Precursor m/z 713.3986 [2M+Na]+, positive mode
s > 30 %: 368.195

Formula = C19H27N3O3
Instrument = Bruker timsTOF Pro 2
Collision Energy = 20/40/60 eV combined
Ccs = 262.4
